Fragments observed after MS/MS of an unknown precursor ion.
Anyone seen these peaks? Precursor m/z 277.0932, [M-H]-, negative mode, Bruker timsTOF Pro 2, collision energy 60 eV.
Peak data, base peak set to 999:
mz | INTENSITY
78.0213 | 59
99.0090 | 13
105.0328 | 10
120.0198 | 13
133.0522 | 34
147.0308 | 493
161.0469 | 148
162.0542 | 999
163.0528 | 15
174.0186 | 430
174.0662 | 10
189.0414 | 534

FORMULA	C12H14N4O4
SMILES	Cn1c(=O)n(C)c2nc(NC(=O)CCC(=O)O)ccc21
